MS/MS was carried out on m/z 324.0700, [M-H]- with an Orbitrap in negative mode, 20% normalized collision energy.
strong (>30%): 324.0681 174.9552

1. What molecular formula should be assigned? C18H15NO3S
